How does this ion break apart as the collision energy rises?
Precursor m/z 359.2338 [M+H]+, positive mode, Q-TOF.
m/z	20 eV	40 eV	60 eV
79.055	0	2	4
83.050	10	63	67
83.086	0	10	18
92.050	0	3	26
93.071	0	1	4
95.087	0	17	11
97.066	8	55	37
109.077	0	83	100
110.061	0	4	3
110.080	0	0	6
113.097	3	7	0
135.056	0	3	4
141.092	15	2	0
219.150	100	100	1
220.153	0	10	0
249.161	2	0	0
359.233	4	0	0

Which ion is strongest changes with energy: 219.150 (C13H19N2O+) at the low end, 109.077 (C6H9N2+) at the high end.
Question: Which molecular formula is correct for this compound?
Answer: C21H30N2O3
Question: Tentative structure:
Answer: C1COCCC1C(C)C(=O)Nc1cccc(NC(=O)C2CCCCC2)c1
